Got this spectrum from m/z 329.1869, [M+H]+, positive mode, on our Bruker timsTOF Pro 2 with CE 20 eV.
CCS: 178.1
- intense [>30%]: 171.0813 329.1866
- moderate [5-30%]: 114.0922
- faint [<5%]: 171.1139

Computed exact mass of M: 328.1787. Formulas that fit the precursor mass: C19H24N2O3 (+2.8 ppm), C11H29ClN6OS (-4.8 ppm), C15H28F3O2P (+5.2 ppm), C15H30ClFO4 (-6.2 ppm); 37 CHNOPSFCl formulas within 10 ppm. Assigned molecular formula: C19H24N2O3. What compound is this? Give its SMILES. CCN1CCOC(C(=O)NCc2c(OC)ccc3ccccc23)C1.
